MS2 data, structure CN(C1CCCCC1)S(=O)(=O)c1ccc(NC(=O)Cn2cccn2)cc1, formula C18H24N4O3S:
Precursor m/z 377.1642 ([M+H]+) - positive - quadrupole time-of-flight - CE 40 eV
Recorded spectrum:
| m/z | rel. int. |
|---|---|
| 81.046 | 100 |
| 216.077 | 87 |
| 132.045 | 84 |
| 200.083 | 76 |
| 264.044 | 67 |
| 104.050 | 19 |
| 156.012 | 18 |
| 120.045 | 17 |
| 295.087 | 8 |
| 172.088 | 7 |
| 228.088 | 7 |
| 199.055 | 7 |
| 108.045 | 7 |
| 109.040 | 6 |
| 281.133 | 6 |
| 92.050 | 3 |
| 112.113 | 2 |
| 83.086 | 2 |
CCS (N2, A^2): 201.7
